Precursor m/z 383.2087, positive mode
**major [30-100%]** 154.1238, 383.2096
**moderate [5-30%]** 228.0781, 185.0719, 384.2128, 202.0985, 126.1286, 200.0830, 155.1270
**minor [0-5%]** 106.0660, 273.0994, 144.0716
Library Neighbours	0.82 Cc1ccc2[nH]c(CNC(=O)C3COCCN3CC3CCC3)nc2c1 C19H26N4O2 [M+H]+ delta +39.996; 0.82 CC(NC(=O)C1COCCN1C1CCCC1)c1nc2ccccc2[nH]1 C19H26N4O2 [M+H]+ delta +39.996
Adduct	[M+H]+
Neutral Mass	382.2005
Formula	C21H26N4O3
Fragments	228.0781 C12H10N3O2+, 202.0985 C11H12N3O+, 185.0719 C11H9N2O+, 154.1238 C9H16NO+, 126.1286 C8H16N+
Smiles	Cc1cc(Oc2ncccn2)ccc1NC(=O)C(=O)N1CC(C)CCCC1C
Name	2-(2,6-dimethylazepan-1-yl)-N-[2-methyl-4-(pyrimidin-2-yloxy)phenyl]-2-oxoacetamide
Instrument	Bruker timsTOF Pro 2
Collision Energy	20/40/60 eV combined
Ccs	209.8
